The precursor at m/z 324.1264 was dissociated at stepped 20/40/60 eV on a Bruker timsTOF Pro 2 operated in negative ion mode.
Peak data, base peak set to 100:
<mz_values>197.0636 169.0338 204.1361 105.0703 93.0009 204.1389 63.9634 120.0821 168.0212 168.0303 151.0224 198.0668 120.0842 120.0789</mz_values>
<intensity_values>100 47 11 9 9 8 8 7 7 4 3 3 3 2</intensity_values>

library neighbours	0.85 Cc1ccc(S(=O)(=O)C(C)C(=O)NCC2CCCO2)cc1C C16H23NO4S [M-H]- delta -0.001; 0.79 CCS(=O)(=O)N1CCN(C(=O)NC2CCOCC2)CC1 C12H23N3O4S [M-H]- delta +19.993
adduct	[M-H]-
neutral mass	325.1348
formula	C16H23NO4S
smiles	Cc1ccc(S(=O)(=O)C(C)C(=O)NCC2CCCO2)c(C)c1
name	2-(2,4-dimethylbenzenesulfonyl)-N-[(oxolan-2-yl)methyl]propanamide
